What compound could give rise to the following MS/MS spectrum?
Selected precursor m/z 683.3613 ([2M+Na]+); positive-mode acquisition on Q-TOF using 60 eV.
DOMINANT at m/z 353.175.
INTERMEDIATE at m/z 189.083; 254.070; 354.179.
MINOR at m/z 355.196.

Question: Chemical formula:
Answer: C18H23FN4O
Question: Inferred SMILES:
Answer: N(C(=O)N1CCCC(C)C1)C(c1ccc(F)cc1)c1ccn(C)n1
